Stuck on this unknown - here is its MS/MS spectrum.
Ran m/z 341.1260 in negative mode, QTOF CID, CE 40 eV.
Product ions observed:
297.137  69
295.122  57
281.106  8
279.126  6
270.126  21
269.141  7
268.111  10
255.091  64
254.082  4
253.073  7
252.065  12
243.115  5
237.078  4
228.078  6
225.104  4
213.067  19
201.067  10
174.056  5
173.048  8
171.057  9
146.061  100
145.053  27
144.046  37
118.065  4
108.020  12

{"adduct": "[M-H]-", "precursor_ion": "C17H17N4O4-", "fragments": "297.137 C16H17N4O2-, 295.122 C16H15N4O2-, 255.091 C13H11N4O2-, 146.061 C9H8NO-, 144.046 C9H6NO-", "neutral_losses": "CO2 (carbon dioxide) to 297.137, CH2O2 (formic acid (or H2O + CO)) to 295.122", "formula": "C17H18N4O4", "groups": "carboxylic acid; amide; lactam; benzene ring; pyrazole", "smiles": "C1CC(=O)Nc2ccc(C(=O)Nc3cnn(C(C)(C)C(=O)O)c3)cc21"}
